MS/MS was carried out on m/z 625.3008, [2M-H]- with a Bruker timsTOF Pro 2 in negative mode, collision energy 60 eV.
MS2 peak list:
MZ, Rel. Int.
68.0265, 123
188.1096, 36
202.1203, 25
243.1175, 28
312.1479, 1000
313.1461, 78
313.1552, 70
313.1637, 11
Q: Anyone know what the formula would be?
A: C16H19N5O2
Q: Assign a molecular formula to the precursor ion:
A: C32H37N10O4-
Q: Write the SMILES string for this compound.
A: O=C(NCc1ccc(C(=O)N2CCCCC2)cc1)c1c[nH]nn1
